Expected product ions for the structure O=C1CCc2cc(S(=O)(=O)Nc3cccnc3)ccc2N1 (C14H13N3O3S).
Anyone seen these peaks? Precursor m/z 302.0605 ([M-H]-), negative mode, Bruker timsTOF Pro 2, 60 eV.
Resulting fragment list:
91.0299[44]
92.0379[20]
93.0458[100]
146.0601[8]
208.0509[3]
208.0874[3]
234.0660[2]
236.0823[3]
Ion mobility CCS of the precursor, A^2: 169.7
